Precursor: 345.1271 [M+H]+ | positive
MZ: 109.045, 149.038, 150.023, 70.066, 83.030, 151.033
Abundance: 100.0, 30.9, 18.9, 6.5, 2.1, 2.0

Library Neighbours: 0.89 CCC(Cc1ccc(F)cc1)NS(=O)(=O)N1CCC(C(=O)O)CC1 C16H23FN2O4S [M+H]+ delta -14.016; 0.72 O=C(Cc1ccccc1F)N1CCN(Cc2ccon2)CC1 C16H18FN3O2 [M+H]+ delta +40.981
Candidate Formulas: C10H19ClF6N4 (-1.2 ppm), C15H21FN2O4S (-2.3 ppm), C17H25ClO3S (-4.3 ppm), C11H25N2O6PS (+7.9 ppm); 80 CHNOPSFCl formulas within 10 ppm
Formula: C15H21FN2O4S
Fragments: 150.023 C4H8NO3S+; 149.038 C4H9N2O2S+; 109.045 C7H6F+; 70.066 C4H8N+
Groups: carboxylic acid, sulfonamide, benzene ring, pyrrolidine, aryl fluoride
Smiles: CCC(Cc1ccc(F)cc1)NS(=O)(=O)N1CCCC1C(=O)O
Instrument: Bruker timsTOF Pro 2
Collision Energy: 40 eV
Ccs: 170.5
